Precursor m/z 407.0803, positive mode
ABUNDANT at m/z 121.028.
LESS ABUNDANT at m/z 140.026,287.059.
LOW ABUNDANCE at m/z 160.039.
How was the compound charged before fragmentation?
[M+H]+
Which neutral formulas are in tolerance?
C11H20ClFN4O7S (+1.2 ppm), C25H14ClF3 (-1.5 ppm), C22H15ClN2O4 (+2.4 ppm); 124 CHNOPSFCl formulas within 5 ppm
State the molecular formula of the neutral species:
C22H15ClN2O4
What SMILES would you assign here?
O=C(Nc1ccc(Cl)cc1CN1C(=O)c2ccccc2C1=O)c1ccccc1O
Identity:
CPPHA
Instrument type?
Orbitrap ID-X
Which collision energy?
20% (normalized)
